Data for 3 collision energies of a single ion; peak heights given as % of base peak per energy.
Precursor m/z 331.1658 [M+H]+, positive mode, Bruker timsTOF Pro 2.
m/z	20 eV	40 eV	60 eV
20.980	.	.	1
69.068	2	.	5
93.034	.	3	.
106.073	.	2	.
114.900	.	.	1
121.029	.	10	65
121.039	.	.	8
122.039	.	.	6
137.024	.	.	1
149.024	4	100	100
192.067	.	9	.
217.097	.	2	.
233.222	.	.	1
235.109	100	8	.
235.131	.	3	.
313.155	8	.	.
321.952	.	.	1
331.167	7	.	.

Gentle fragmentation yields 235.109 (C12H15N2O3+) as the main ion, while stronger fragmentation makes 149.024 (C8H5O3+) the main ion.
Empirical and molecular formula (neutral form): C18H22N2O4. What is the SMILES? O=C(O)c1cccc(C(=O)N2CCN(C(=O)C3CCCC3)CC2)c1.
